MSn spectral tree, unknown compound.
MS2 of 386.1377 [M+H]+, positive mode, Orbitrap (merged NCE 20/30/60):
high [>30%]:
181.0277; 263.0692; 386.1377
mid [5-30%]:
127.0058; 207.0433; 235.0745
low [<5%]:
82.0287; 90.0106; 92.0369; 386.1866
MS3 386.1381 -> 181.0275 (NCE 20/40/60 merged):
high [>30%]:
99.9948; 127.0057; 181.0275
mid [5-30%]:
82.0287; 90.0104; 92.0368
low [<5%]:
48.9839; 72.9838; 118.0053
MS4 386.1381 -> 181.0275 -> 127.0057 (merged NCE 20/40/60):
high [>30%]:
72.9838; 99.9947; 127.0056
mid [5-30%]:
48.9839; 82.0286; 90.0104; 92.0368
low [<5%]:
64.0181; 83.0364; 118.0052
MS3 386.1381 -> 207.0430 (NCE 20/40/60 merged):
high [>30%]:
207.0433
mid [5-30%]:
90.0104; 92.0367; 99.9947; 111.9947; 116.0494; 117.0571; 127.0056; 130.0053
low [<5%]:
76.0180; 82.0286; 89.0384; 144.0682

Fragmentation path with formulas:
C19H21ClN5O2+ -(C12H15NO2)-> C7H6ClN4+ -(C2H2N2)-> C5H4ClN2+
C19H21ClN5O2+ -(C10H13NO2)-> C9H8ClN4+
Q: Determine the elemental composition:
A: C19H20ClN5O2
Q: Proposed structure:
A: COc1cccc(NC(=O)C2CCN(c3nnc4c(Cl)cccn34)CC2)c1
Q: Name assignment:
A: 1-{8-CHLORO-[1,2,4]TRIAZOLO[4,3-A]PYRIDIN-3-YL}-N-(3-METHOXYPHENYL)PIPERIDINE-4-CARBOXAMIDE
